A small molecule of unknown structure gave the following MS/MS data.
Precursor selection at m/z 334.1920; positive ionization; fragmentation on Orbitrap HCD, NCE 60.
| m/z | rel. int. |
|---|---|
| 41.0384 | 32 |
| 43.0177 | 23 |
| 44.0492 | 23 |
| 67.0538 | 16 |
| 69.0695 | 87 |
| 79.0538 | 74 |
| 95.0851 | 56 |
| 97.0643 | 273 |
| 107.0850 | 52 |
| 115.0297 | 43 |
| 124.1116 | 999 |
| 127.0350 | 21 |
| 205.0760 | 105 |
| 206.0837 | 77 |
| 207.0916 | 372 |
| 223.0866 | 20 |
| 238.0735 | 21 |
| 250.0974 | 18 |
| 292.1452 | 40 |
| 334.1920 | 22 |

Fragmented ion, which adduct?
[M+H]+
Formula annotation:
C18H24FN3O2
Can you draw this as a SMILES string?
C(=O)(C1CC1(C)C)N1CC2CCCC2(COc2ncc(F)cn2)C1
